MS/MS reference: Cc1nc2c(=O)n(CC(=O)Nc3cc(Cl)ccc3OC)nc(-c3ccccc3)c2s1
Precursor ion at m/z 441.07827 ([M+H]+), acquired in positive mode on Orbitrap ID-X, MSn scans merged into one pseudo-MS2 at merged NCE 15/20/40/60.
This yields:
- 69.97449 (4)
- 95.99017 (15)
- 115.05413 (5)
- 137.01670 (15)
- 155.02718 (20)
- 169.00657 (10)
- 213.04809 (6)
- 228.03545 (9)
- 228.04778 (6)
- 229.04311 (4)
- 256.05375 (100) C13H10N3OS+
- 284.04884 (67) C14H10N3O2S+
